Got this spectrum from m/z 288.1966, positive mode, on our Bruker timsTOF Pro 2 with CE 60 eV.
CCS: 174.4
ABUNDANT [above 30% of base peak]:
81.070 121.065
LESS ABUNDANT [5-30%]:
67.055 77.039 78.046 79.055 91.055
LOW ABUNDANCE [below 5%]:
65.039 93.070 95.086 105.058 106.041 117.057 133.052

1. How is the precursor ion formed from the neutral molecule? [M+H]+
2. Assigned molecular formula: C18H25NO2
3. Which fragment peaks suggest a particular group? 121.065 = methoxybenzyl; 91.055 = benzyl/tropylium; 77.039 = phenyl
4. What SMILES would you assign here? COc1ccc(CC(=O)NC(C)C2CC3CCC2C3)cc1
